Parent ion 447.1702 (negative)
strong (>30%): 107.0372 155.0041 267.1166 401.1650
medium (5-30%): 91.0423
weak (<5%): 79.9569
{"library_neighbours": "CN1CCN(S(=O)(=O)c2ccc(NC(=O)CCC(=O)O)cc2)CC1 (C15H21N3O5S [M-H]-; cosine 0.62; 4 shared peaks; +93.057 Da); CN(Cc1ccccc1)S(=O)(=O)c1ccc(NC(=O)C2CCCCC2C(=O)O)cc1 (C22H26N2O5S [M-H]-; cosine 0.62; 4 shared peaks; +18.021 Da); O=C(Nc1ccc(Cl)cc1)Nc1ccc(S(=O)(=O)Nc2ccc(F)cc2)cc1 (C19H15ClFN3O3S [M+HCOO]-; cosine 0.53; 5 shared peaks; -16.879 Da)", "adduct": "[M+HCOO]-", "formula": "C20H26N4O3S", "neutral_losses": "CH2O2 (formic acid from the adduct) to 401.1650", "smiles": "CC1CC(C)CN(S(=O)(=O)c2ccc(NC(=O)NCc3cccnc3)cc2)C1", "instrument": "Orbitrap ID-X", "collision_energy": "stepped or merged NCE 15/20/60"}
